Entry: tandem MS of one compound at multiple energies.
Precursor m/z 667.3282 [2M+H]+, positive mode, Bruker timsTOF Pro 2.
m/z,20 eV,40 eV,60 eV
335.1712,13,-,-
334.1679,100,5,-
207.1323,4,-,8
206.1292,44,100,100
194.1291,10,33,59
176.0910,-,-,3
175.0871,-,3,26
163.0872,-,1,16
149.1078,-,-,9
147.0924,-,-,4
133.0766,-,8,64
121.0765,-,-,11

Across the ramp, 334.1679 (C16H21FN5O2+) is the base peak at the low end and 206.1292 (C11H16N3O+) at the high end.
1. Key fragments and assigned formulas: 334.1679 C16H21FN5O2+, 206.1292 C11H16N3O+, 194.1291 C10H16N3O+, 175.0871 C10H11N2O+, 121.0765 C7H9N2+
2. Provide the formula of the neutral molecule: C16H20FN5O2
3. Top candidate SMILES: CN1C(=O)CCC(CNC(=O)c2cc(F)c[nH]2)C1c1cnn(C)c1
